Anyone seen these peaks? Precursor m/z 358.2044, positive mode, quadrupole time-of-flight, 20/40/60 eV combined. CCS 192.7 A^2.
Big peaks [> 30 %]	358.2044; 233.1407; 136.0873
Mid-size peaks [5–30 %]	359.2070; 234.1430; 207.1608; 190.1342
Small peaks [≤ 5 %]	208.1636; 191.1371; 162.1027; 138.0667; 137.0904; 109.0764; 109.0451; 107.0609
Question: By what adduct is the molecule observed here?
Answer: [M+H]+
Question: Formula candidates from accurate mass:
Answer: C19H24FN5O (+1.8 ppm), C10H28ClN9O3 (-9.1 ppm), C18H32ClN3S (-9.6 ppm); 39 CHNOPSFCl formulas within 10 ppm
Question: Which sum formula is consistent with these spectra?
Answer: C19H24FN5O
Question: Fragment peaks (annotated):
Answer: 233.1407 C12H17N4O+, 207.1608 C11H19N4+, 190.1342 C11H16N3+, 136.0873 C7H10N3+, 109.0451 C7H6F+
Question: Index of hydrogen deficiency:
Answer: 10
Question: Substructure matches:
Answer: urea; benzene ring; piperidine; pyrimidine; aryl fluoride
Question: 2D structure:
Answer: C1CN(c2cc(C)nc(C)n2)CCC1NC(=O)NCc1ccc(F)cc1
